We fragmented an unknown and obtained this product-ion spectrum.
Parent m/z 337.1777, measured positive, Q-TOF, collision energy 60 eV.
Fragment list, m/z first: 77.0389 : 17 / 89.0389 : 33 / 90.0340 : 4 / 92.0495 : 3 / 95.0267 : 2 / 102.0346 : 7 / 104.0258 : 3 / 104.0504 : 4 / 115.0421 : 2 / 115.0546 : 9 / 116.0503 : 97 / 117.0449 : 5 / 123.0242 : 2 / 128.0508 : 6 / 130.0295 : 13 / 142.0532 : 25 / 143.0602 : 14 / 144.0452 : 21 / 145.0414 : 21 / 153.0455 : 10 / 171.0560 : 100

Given [M+H]+, one obtains M = 337.1777 - 1.0073 = 336.1704 Da.
41 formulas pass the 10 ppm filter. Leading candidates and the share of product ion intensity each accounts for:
C18H20N6O +1.7 ppm, 99%
C15H21FN6O2 -1.7 ppm, 97%
C16H25N4O2P -3.2 ppm, 97%
The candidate C18H20N6O wins on explained fragment intensity; error +1.7 ppm, RDBE 12.
Interpreting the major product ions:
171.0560 C10H7N2O+, loss of C8H14N4
153.0455 C10H5N2+, loss of C8H16N4O
145.0414 C8H5N2O+, loss of C10H16N4
143.0602 C9H7N2+, loss of C9H14N4O
142.0532 C9H6N2+, loss of C9H15N4O
128.0508 C9H6N+, loss of C9H15N5O
117.0449 C7H5N2+, loss of C11H16N4O
104.0504 C7H6N+, loss of C11H15N5O
77.0389 C6H5+, loss of C12H16N6O; phenyl
Substructures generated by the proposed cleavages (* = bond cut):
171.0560 *C(=O)c1ccnn1-c1ccccc1
143.0602 *c1ccnn1-c1ccccc1
142.0532 *c1ccnn1-c1ccccc1
77.0389 *c1ccccc1
Assigned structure c1ccccc1-n1nccc1C(=O)N1CCCC(Cn2cncn2)C1; molecular formula C18H20N6O.
